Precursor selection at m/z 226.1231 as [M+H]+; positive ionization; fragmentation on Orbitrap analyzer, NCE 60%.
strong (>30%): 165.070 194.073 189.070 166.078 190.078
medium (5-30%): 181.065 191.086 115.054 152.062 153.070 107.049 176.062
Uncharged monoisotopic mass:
225.1154
Interpreted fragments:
194.073 C14H10O+; 166.078 C13H10+; 165.070 C13H9+
Loss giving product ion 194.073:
CH6N
What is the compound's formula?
C15H15NO
Inferred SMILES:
NC1CC1c1ccc(-c2cccc(O)c2)cc1
Which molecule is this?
OG-L002
